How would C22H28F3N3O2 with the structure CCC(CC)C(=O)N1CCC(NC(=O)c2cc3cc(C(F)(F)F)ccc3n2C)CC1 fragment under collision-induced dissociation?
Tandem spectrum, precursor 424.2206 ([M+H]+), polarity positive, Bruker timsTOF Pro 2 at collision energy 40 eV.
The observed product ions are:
m/z intensity
71.0865 0.03
84.0816 0.22
200.0693 0.03
212.0689 0.02
226.0481 1.00
309.1215 0.03
326.1488 0.29
Collision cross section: 210.8
